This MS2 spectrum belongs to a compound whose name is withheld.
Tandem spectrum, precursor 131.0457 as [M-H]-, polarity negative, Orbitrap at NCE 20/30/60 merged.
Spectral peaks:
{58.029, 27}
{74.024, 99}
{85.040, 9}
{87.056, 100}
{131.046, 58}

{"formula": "C4H8N2O3", "name": "Glycylglycine", "smiles": "NCC(=O)NCC(=O)O"}
